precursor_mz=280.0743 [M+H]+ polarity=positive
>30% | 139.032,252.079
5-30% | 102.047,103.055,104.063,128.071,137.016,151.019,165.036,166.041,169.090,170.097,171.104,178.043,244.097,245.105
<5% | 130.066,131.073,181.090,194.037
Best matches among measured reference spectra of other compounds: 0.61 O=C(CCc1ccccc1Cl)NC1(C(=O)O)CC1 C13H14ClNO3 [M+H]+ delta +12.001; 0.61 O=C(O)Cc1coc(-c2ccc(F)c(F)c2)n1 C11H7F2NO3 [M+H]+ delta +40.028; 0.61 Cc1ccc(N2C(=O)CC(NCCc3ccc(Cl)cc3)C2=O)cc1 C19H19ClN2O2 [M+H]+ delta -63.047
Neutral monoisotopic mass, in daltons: 279.0662
Best-fit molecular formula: C14H14ClNO3
Formula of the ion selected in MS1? C14H15ClNO3+
Losses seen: CO (carbon monoxide) to 252.079
Does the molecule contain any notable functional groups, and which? carboxylic acid, amide, benzene ring, pyrrolidine, aryl chloride
Can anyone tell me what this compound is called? 1-{4-chlorobicyclo[4.2.0]octa-1,3,5-triene-7-carbonyl}pyrrolidine-3-carboxylic acid
Report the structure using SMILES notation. O=C(O)C1CCN(C(=O)C2Cc3ccc(Cl)cc32)C1
Which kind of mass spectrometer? Bruker timsTOF Pro 2
Which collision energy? 40 eV
CCS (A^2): 163.0
